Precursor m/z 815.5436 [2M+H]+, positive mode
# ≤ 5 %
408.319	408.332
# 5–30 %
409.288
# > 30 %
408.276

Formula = C24H33N5O
Rdbe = 11
Instrument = Bruker timsTOF Pro 2
Collision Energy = 20 eV
Ccs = 284.1
